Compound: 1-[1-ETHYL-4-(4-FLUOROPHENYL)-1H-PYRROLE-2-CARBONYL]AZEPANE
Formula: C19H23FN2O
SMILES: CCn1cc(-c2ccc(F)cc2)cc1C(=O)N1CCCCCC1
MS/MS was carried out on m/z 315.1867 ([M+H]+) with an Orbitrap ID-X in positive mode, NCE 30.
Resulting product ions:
INTENSE (above 30% of base peak):
126.091 [C7H12NO+]	216.082 [C13H11FNO+]
MODERATE (5-30%):
55.054 [C4H7+]	83.085 [C6H11+]	98.096 [C6H12N+]
FAINT (below 5%):
70.065 [C4H8N+]	315.187 [C19H24FN2O+]
